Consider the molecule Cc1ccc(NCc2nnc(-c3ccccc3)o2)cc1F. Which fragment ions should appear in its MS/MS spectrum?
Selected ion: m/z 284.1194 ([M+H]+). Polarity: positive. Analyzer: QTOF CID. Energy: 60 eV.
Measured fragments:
intense, 30-100%: 138.0720; 110.0529; 109.0452; 77.0392
moderate, 5-30%: 123.0478; 111.0602; 105.0340; 104.0500; 91.0548; 83.0299
faint, 0-5%: 147.0560; 122.0402
CCS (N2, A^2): 167.2
